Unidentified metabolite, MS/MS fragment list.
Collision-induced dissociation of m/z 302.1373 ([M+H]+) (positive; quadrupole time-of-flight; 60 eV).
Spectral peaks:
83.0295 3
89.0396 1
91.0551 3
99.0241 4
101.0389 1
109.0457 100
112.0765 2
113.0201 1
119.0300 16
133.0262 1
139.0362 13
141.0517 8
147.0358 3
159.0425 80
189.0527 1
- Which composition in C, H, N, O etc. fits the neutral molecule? C15H18F3NO2
- Give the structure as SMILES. Cc1cc(C(F)(F)F)ccc1OCC(=O)NCC1CCC1
